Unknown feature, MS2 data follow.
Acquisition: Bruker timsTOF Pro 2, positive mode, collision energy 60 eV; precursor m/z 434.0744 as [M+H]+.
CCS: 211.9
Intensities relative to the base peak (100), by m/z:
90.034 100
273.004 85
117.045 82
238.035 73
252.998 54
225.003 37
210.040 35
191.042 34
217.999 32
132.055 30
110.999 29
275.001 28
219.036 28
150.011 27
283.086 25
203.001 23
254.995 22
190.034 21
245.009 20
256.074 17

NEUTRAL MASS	433.0666
PRECURSOR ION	C18H12ClF3N7O+
FORMULA	C18H11ClF3N7O
GROUPS	amide; benzene ring; pyrazole; trifluoromethyl; aryl chloride
SMILES	c1(C(=O)Nc2ccc(-n3cnnn3)cc2)cnn(-c2ccc(Cl)cc2)c1C(F)(F)F
